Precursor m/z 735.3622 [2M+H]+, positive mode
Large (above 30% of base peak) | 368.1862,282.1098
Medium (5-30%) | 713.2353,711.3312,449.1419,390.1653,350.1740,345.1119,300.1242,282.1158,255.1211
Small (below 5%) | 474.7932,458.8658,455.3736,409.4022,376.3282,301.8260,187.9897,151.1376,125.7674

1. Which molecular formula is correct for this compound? C22H25NO4
2. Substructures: carboxylic acid, amide, benzene ring
3. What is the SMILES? O=C(O)c1cccc(CCNC(=O)C(OC2CCCC2)c2ccccc2)c1
4. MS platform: Bruker timsTOF Pro 2
5. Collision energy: 20/40/60 eV combined
6. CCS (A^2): 254.7
